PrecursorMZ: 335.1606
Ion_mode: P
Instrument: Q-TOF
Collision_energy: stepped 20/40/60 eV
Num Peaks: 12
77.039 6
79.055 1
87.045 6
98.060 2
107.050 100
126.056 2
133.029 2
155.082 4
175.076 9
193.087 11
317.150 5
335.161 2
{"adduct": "[M+H]+", "precursor_ion": "C17H23N2O5+", "diagnostic_ions": "107.050 = hydroxybenzyl; 77.039 = phenyl", "formula": "C17H22N2O5", "groups": "carboxylic acid, amide, lactam, benzene ring", "smiles": "c1cc(CNC(=O)C2CC(=O)N(C)C2)ccc1OCCCC(=O)O"}
